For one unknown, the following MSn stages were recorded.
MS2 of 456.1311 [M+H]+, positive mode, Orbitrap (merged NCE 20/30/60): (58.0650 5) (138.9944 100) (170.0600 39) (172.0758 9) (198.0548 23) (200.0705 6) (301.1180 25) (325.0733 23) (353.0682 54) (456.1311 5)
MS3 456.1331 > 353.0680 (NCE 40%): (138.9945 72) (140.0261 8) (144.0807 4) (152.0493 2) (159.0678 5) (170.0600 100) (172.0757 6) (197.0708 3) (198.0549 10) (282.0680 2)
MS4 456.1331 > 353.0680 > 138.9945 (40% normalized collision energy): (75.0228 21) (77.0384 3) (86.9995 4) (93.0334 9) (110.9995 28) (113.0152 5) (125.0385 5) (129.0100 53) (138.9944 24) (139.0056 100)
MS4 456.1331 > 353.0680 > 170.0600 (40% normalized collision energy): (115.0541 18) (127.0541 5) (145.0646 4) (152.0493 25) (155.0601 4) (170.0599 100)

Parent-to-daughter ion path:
C23H23ClN3O5+ -(C4H9NO2)-> C19H14ClN2O3+ -(C12H10N2O2)-> C7H4ClO+
C23H23ClN3O5+ -(C4H9NO2)-> C19H14ClN2O3+ -(C8H6ClNO2)-> C11H8NO+
Which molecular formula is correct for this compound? C23H22ClN3O5. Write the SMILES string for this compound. CCC(NC(=O)C(Cc1cc(=O)[nH]c2ccccc12)NC(=O)c1ccc(Cl)cc1)C(=O)O.
